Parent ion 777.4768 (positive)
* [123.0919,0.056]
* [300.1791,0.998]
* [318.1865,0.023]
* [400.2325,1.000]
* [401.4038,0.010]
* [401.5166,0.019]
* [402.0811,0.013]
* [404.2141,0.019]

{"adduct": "[2M+Na]+", "formula": "C19H31N5O3", "fragments": "400.2325 C19H31N5NaO3+; 300.1791 C14H23N5NaO+; 123.0919 C7H11N2+", "groups": "urea; carbamate; pyridine; piperidine", "name": "tert-butyl N-[1-({[2-(dimethylamino)pyridin-3-yl]methyl}carbamoyl)piperidin-3-yl]carbamate", "smiles": "CN(C)c1ncccc1CNC(=O)N1CCCC(NC(=O)OC(C)(C)C)C1", "instrument": "Bruker timsTOF Pro 2", "collision_energy": "20/40/60 eV combined", "ccs": "276.9"}
